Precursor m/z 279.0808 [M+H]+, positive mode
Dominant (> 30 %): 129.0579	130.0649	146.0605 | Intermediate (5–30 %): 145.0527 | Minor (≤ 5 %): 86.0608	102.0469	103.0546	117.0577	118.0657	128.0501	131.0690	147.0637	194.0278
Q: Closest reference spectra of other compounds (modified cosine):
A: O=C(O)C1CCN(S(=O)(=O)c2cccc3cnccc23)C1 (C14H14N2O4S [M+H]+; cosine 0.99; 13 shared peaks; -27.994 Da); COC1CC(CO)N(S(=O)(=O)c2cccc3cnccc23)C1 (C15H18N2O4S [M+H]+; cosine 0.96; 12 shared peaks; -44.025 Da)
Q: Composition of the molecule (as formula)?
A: C13H14N2O3S
Q: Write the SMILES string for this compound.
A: O=S(=O)(c1cccc2cnccc12)N1CCOCC1
Q: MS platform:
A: Bruker timsTOF Pro 2
Q: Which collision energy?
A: 40 eV
Q: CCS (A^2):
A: 163.5
